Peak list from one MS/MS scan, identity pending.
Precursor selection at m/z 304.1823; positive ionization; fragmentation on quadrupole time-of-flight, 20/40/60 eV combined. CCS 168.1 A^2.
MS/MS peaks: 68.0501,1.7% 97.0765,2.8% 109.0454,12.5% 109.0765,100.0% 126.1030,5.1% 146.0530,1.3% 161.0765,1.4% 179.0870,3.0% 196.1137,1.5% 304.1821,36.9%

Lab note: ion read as [M+H]+, so M = 304.1823 - 1.0073 = 303.1750 Da.
Mass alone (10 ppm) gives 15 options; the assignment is C17H22FN3O, error +1.1 ppm, RDBE 8.
Formulas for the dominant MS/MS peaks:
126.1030 C6H12N3+, loss of C11H11FO
109.0765 C6H9N2+, loss of C11H14FNO
109.0454 C7H6F+, loss of C10H17N3O; fluorobenzyl
Fragment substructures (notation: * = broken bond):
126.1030 *NCc1nc(C)c(C)[nH]1
109.0765 *Cc1nc(C)c(C)[nH]1
109.0454 *Cc1cccc(F)c1
Pretty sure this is N-[(4,5-dimethyl-1H-imidazol-2-yl)methyl]-4-(3-fluorophenyl)-3-methylbutanamide, C17H22FN3O, SMILES O=C(CC(C)Cc1cccc(F)c1)NCc1nc(C)c(C)[nH]1.
